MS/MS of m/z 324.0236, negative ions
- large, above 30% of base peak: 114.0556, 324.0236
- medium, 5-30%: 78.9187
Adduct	[M-H]-
Formula	C14H16BrNO3
Fragments	114.0556 C5H8NO2-, 78.9187 Br-
Smiles	O=C(O)C1CCCN1C(=O)CCc1ccccc1Br
Instrument	Bruker timsTOF Pro 2
Collision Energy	stepped 20/40/60 eV
Ccs	242.8
